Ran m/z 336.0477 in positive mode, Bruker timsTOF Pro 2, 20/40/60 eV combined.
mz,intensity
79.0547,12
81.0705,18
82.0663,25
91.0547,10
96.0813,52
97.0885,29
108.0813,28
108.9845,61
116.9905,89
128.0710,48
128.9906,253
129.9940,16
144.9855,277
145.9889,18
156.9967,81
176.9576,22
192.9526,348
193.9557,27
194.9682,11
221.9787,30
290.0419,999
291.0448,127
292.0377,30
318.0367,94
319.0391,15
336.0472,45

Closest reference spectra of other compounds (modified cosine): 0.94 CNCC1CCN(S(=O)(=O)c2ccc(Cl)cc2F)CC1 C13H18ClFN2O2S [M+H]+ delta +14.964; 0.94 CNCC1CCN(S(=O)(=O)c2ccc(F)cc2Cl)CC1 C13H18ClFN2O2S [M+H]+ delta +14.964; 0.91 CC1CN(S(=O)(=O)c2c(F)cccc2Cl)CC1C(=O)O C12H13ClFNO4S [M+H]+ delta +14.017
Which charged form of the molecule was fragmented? [M+H]+
Give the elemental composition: C13H15ClFNO4S
For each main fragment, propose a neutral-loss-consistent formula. 318.0367 C13H14ClFNO3S+, 290.0419 C12H14ClFNO2S+, 192.9526 C6H3ClFO2S+, 128.9906 C6H3ClF+, 128.0710 C6H10NO2+, 108.9845 C6H2Cl+, 96.0813 C6H10N+
Name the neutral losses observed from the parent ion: H2O (water) to 318.0367, CH2O2 (formic acid (or H2O + CO)) to 290.0419
How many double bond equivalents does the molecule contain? 6
Annotated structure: CC1C(C(=O)O)CCCN1S(=O)(=O)c1ccc(Cl)cc1F
